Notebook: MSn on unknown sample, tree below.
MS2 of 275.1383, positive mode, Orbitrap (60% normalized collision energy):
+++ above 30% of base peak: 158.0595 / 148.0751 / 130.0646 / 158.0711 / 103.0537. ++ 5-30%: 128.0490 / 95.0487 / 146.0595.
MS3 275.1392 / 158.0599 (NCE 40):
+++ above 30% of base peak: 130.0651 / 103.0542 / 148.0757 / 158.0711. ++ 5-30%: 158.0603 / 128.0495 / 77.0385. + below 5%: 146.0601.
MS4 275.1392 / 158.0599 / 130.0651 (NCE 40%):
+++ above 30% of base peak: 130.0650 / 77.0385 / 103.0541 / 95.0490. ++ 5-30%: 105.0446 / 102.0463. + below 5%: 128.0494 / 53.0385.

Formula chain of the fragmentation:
C15H19N2O3+, minus C5H11NO2 gives C10H8NO+, minus CO gives C9H8N+
Adduct: [M+H]+
Formula: C15H18N2O3
Class: Carboxylic acids and derivatives
Smiles: CC(C)C(NC(=O)c1ccc2c(ccn2C)c1)C(=O)O
